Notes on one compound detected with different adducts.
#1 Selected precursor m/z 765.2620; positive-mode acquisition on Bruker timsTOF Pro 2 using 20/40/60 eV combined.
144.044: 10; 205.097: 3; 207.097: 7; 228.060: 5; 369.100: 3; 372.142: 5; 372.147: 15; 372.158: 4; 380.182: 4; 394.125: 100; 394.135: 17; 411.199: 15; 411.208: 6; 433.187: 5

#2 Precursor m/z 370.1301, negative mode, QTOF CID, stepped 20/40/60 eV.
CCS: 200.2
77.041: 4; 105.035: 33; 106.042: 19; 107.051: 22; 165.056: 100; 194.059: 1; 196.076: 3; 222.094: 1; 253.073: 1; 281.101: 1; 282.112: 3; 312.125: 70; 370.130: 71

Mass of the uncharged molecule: 371.1364 from 765.2620 as [2M+Na]+; 371.1374 from 370.1301 as [M-H]-.
formula	C20H21NO6
fragments	from the [2M+Na]+ precursor, 394.125 C20H21NNaO6+, 144.044 C9H6NO+
smiles	c1cc(OCC(=O)Nc2ccc3c(c2)OCCCO3)ccc1CC(=O)OC
name	methyl 2-(4-{[(3,4-dihydro-2H-1,5-benzodioxepin-7-yl)carbamoyl]methoxy}phenyl)acetate
